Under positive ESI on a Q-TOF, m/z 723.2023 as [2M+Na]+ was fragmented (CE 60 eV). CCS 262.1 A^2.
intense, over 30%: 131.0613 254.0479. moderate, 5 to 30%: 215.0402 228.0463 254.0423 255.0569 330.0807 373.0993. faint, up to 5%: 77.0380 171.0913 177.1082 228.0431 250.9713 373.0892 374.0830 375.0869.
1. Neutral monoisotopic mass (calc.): 350.1062
2. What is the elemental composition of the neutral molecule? C16H14N8S
3. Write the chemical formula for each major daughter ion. 77.0380 C6H5+
4. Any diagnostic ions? 77.0380 = phenyl
5. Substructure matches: thioether; benzene ring; pyridine
6. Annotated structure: Cn1c(SCc2nnnn2-c2ccccc2)nnc1-c1ccncc1
